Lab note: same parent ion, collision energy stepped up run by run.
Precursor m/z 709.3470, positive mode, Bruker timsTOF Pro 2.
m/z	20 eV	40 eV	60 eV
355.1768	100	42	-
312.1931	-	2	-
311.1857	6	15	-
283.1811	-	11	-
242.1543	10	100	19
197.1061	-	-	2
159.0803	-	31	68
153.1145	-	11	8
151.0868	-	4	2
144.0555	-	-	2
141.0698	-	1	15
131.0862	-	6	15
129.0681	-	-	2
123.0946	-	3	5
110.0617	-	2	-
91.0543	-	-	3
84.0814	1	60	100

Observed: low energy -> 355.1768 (C19H23N4O3+) base peak; high energy -> 84.0814 (C5H10N+) base peak.
1. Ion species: [2M+H]+
2. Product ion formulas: 355.1768 C19H23N4O3+; 242.1543 C16H20NO+; 159.0803 C11H11O+; 153.1145 C7H13N4+; 141.0698 C11H9+; 131.0862 C10H11+; 84.0814 C5H10N+
3. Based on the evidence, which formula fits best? C19H22N4O3
4. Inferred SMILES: Cc1cccc(C2CC2C(=O)N2CCCC(n3cc(C(=O)O)nn3)C2)c1
